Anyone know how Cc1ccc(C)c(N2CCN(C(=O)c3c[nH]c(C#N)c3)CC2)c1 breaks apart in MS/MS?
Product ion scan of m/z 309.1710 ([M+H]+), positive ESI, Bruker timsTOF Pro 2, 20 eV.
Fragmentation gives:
{(119.025,35) C6H3N2O+, (148.113,5) C10H14N+, (162.067,6) C8H8N3O+, (188.082,24) C10H10N3O+, (189.139,4) C12H17N2+, (191.155,100) C12H19N2+, (266.129,25) C16H16N3O+, (309.172,90) C18H21N4O+}
